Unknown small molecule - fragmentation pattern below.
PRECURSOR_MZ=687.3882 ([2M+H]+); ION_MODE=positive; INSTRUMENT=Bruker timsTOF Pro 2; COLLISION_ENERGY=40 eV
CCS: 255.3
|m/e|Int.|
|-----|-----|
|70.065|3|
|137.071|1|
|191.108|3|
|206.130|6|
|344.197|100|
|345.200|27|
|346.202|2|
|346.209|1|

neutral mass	343.1896
precursor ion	C38H51N6O6+
fragments	344.197 C19H26N3O3+, 206.130 C11H16N3O+
diagnostic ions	70.065 = pyrrolinium (proline/pyrrolidine immonium)
formula	C19H25N3O3
smiles	COc1ccc(C2CCCN2C(=O)Cc2c(C)n[nH]c2C)cc1OC
